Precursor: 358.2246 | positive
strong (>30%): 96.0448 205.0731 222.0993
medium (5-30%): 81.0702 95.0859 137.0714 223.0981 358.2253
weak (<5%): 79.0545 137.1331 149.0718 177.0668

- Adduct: [M+H]+
- What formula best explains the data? C19H27N5O2
- What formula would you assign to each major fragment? 222.0993 C9H12N5O2+; 205.0731 C9H9N4O2+; 96.0448 C5H6NO+; 95.0859 C7H11+; 81.0702 C6H9+
- Which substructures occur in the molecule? amide
- What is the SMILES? Cc1cc(Cn2nnc(C(=O)NC3CCC4CCCCC4C3)c2C)on1
- MS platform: Bruker timsTOF Pro 2
- Energy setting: stepped 20/40/60 eV
- Collision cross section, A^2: 197.7
